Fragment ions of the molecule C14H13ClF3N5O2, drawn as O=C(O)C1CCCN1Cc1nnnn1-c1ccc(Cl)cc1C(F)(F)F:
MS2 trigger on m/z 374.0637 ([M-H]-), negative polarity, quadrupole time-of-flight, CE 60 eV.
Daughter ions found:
{"mass_to_charge": [143.004,168.002,178.988,194.001,194.017,198.988,201.020,213.989,218.001,218.994,233.992,233.996], "I": [0.565,0.213,0.761,1.000,0.297,0.801,0.288,0.146,0.544,0.902,0.137,0.358], "label": ["","","C7H3ClF3-","","","","","","","","",""]}
Ion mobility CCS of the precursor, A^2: 169.8
